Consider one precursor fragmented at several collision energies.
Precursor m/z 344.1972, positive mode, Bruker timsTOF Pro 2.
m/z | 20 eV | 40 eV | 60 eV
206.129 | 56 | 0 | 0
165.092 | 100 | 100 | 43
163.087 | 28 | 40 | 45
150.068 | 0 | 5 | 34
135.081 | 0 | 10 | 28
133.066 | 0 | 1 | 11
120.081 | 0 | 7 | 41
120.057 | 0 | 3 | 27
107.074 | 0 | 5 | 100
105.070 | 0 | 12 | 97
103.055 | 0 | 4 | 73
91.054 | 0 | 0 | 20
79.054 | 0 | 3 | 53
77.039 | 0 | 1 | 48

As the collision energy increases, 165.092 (C10H13O2+) gives way to 107.074 (C7H9N+) as the dominant ion.
Question: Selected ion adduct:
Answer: [M+H]+
Question: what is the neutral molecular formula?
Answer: C19H25N3O3
Question: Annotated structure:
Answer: COc1ccc(C(C)NC(=O)NCCc2ccc(C)nc2)c(OC)c1
Question: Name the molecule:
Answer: 3-[1-(2,4-dimethoxyphenyl)ethyl]-1-[2-(6-methylpyridin-3-yl)ethyl]urea
